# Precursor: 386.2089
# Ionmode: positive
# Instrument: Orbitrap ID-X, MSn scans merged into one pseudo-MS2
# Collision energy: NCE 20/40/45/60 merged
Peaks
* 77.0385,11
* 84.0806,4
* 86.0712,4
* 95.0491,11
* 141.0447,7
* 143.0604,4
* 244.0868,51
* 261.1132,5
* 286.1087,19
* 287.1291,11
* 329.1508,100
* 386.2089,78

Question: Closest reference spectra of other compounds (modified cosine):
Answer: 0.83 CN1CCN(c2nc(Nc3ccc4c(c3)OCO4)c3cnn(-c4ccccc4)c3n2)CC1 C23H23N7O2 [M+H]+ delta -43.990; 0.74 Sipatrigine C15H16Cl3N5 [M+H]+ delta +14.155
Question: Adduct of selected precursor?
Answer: [M+H]+
Question: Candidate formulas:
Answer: C22H23N7 (+0.3 ppm), C12H32N7O3PS (-2.3 ppm), C21H33ClFNS (+2.6 ppm), C17H33ClFNO5 (-3.9 ppm); 31 CHNOPSFCl formulas within 5 ppm
Question: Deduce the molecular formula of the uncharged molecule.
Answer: C22H23N7
Question: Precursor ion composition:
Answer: C22H24N7+
Question: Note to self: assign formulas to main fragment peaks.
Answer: 329.1508 C19H17N6+; 286.1087 C17H12N5+; 84.0806 C5H10N+; 77.0385 C6H5+
Question: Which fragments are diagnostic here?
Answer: 77.0385 = phenyl
Question: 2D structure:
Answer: CN1CCN(c2nc(Nc3ccccc3)c3cnn(-c4ccccc4)c3n2)CC1
